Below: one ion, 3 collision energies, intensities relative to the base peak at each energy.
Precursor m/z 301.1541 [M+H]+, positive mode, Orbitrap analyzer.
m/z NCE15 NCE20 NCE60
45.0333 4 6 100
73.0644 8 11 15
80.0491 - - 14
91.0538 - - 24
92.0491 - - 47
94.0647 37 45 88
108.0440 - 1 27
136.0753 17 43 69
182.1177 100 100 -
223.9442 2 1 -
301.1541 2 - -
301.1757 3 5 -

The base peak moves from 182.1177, C10H16NO2+, at the lowest energy to 45.0333, C2H5O+, at the highest.
Give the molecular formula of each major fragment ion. 182.1177 C10H16NO2+; 136.0753 C8H10NO+; 108.0440 C6H6NO+; 94.0647 C6H8N+; 92.0491 C6H6N+; 91.0538 C7H7+; 80.0491 C5H6N+; 73.0644 C4H9O+. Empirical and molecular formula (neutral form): C17H20N2O3. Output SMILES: CCOCCOc1ccccc1NC(=O)Nc1ccccc1.
